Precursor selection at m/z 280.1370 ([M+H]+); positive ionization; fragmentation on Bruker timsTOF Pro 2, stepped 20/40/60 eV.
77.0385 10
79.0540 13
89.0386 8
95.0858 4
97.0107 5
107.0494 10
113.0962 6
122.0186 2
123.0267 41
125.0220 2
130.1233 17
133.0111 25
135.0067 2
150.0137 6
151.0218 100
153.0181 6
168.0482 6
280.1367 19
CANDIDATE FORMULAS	C15H21NO2S (+1.5 ppm), C12H19F2NO4 (+5.4 ppm), C7H18ClN9O (-9.2 ppm); 13 CHNOPSFCl formulas within 10 ppm
FORMULA	C15H21NO2S
FRAGMENTS	151.0218 C8H7OS+, 133.0111 C8H5S+, 130.1233 C7H16NO+, 123.0267 C7H7S+, 79.0540 C6H7+
GROUPS	amide; thiophene
NAME	rac-(1R,2R)-N-[1-(oxan-4-yl)ethyl]-2-(thiophen-3-yl)cyclopropane-1-carboxamide
SMILES	CC(NC(=O)C1CC1c1ccsc1)C1CCOCC1
